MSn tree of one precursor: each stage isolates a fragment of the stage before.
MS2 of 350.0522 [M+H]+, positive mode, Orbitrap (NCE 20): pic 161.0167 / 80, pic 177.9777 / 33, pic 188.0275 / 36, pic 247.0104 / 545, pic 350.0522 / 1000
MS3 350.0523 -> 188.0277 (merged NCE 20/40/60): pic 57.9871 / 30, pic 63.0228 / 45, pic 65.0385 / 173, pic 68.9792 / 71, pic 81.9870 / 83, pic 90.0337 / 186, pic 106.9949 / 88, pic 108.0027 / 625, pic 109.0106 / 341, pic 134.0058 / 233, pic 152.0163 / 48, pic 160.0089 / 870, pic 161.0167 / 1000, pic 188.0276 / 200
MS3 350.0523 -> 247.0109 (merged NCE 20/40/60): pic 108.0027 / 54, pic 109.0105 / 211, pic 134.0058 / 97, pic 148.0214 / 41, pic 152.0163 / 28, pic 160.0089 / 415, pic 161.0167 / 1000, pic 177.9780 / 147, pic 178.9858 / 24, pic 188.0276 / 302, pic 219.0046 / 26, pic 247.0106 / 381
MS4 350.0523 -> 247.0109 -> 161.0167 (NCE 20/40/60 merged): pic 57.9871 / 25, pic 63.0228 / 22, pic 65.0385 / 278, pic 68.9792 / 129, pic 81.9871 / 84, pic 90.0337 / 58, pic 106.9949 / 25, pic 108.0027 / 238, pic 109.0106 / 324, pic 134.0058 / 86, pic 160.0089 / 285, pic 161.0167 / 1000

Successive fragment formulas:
C17H12N5S2+ -(C7H5N)-> C10H7N4S2+
{"formula": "C17H11N5S2", "smiles": "c1ccc(C2=Nn3c(nnc3-c3nc4ccccc4s3)SC2)cc1"}
